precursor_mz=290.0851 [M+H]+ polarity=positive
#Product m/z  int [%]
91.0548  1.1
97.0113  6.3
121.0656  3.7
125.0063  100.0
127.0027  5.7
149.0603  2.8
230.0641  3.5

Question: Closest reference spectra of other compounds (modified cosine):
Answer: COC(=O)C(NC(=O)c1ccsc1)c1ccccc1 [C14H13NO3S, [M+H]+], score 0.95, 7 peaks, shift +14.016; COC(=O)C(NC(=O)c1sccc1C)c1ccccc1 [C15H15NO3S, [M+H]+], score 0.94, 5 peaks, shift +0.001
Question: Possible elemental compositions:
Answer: C8H15N7OS2 (-0.4 ppm), C7H17ClFN5O2S (+0.9 ppm), C15H15NO3S (+1.9 ppm), C10H15F4NO2S (+6.4 ppm), C7H11F4N5O3 (-6.8 ppm); 36 CHNOPSFCl formulas within 10 ppm
Question: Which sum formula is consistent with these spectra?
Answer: C15H15NO3S
Question: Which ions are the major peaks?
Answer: 230.0641 C13H12NOS+; 125.0063 C6H5OS+; 121.0656 C8H9O+; 97.0113 C5H5S+
Question: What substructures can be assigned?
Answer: ester; amide; methoxy; benzene ring; thiophene
Question: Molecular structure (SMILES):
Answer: COC(=O)C(NC(=O)c1ccc(C)s1)c1ccccc1
Question: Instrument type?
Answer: Bruker timsTOF Pro 2
Question: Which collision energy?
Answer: stepped 20/40/60 eV
Question: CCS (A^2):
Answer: 163.4
